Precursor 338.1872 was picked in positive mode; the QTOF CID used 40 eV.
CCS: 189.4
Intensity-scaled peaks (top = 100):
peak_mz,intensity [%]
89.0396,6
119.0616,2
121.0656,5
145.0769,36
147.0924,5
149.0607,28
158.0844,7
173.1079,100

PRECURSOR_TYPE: [M+H]+
Empirical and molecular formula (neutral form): C20H23N3O2
Connectivity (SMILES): CCn1c(C(C)NC(=O)c2cccc(COC)c2)nc2ccccc21
